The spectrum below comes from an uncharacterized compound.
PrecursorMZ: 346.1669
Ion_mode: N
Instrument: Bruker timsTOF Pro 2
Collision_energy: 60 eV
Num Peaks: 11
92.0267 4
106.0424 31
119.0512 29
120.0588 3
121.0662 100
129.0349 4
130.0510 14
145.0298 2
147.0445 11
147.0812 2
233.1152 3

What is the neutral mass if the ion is [M-H]-? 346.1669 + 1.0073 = 347.1742 Da.
38 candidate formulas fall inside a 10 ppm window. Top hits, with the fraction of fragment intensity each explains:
C19H25NO5 +2.6 ppm, 99%
C17H22FN5O2 -4.5 ppm, 100%
C12H28ClF2N5S +5.7 ppm, 99%
Fragment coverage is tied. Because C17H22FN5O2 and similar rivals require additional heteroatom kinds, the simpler C19H25NO5 is chosen (+2.6 ppm; RDBE 8).
Assign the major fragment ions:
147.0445 C9H7O2-, loss of C10H17NO3
130.0510 C5H8NO3-, loss of C14H16O2
129.0349 C9H5O-, loss of C10H19NO4
121.0662 C8H9O-, loss of C11H15NO4
119.0512 C8H7O-, loss of C11H17NO4
106.0424 C7H6O-, loss of C12H18NO4
92.0267 C6H4O-, loss of C13H20NO4
Substructure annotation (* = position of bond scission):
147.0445 *Oc1cccc(CCC(*)=O)c1
130.0510 *N1CCOCC1C(=O)O
129.0349 *C(=O)CCc1cccc(*)c1
121.0662 *CCc1cccc(O*)c1
Confirmed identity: 4-{3-[3-(cyclopentyloxy)phenyl]propanoyl}morpholine-3-carboxylic acid, C19H25NO5, O=C(O)C1COCCN1C(=O)CCc1cccc(OC2CCCC2)c1
Stereochemistry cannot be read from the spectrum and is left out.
